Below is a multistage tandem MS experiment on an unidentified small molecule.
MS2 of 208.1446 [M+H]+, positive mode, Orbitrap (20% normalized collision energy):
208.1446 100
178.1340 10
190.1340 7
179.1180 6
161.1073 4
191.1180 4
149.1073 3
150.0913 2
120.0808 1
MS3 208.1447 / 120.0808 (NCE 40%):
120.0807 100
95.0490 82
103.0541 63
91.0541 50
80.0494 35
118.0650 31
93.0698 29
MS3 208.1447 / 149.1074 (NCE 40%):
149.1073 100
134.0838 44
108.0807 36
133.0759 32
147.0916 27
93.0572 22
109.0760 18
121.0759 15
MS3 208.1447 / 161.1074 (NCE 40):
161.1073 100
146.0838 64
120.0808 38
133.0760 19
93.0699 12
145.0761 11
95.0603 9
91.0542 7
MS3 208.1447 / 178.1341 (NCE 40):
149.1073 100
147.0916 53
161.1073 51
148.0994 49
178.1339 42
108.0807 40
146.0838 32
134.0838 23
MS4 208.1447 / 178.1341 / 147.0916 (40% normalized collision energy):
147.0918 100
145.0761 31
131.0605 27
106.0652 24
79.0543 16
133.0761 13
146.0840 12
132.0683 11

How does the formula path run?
C11H18N3O+, minus C3H8N2O gives C8H10N+
C11H18N3O+, minus C2H5NO gives C9H13N2+
C11H18N3O+, minus CH5NO gives C10H13N2+
C11H18N3O+, minus CH2O gives C10H16N3+, minus CH5N gives C9H11N2+
1. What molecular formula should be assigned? C11H17N3O
2. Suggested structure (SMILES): Cn1cnc2c1CCNC21CCOCC1
